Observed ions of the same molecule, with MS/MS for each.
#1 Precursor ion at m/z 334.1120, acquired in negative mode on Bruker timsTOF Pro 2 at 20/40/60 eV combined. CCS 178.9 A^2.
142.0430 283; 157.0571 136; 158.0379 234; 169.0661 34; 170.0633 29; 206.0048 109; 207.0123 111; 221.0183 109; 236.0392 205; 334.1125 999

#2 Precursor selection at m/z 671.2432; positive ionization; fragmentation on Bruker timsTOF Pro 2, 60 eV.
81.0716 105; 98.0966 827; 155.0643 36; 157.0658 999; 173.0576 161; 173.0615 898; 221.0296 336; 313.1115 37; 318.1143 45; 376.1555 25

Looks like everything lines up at 335.1193 from 334.1120 as [M-H]-; 335.1180 from 671.2432 as [2M+H]+ neutral.
{"formula": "C17H21NO4S", "fragments": "from the [M-H]- precursor, 236.0392 C11H10NO3S-, 207.0123 C10H7O3S-, 142.0430 C10H6O-", "smiles": "COc1ccc(S(=O)(=O)NC2CCCCC2O)c2ccccc12"}
